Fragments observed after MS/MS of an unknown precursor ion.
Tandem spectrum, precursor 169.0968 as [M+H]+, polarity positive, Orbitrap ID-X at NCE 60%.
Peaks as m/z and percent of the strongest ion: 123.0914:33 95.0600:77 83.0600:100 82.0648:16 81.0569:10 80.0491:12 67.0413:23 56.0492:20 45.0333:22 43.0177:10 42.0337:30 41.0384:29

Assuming [M+H]+, what neutral mass results? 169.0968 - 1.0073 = 168.0895 Da.
Exactly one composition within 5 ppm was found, C8H12N2O2, at -2.1 ppm and RDBE 4.
Assigned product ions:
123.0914 C7H11N2+, loss of formic acid (or H2O + CO) (CH2O2)
95.0600 C5H7N2+, loss of C3H6O2
83.0600 C4H7N2+, loss of C4H6O2
80.0491 C5H6N+, loss of C3H7NO2
45.0333 C2H5O+, loss of C6H8N2O
43.0177 C2H3O+, loss of C6H10N2O
41.0384 C3H5+, loss of C5H8N2O2
Answer: 2-(5-methyl-1H-pyrazol-1-yl)butanoic acid; C8H12N2O2; CCC(C(=O)O)n1nccc1C
This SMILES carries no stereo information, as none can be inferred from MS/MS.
